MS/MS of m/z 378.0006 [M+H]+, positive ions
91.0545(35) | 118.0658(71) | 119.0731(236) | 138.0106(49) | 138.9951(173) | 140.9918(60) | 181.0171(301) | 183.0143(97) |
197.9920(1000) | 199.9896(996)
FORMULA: C16H13BrClN3O
SMILES: Cc1ccc(NCc2nnc(-c3ccccc3Cl)o2)c(Br)c1
INSTRUMENT: Bruker timsTOF Pro 2
COLLISION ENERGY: 40 eV
CCS: 191.4
